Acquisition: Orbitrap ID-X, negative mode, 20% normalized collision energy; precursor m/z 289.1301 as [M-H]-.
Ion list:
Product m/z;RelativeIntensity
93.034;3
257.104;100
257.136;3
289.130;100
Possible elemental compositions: C14H26O2S2 (-0.2 ppm), C14H18N4O3 (-1.8 ppm), C9H18F4N4O2 (+2.7 ppm), C9H21F3N4OS (-5.0 ppm); 11 CHNOPSFCl formulas within 5 ppm. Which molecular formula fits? C14H18N4O3. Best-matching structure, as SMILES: COC(=O)C(C)(C)CCNC(=O)c1ccnc2nc[nH]c12.
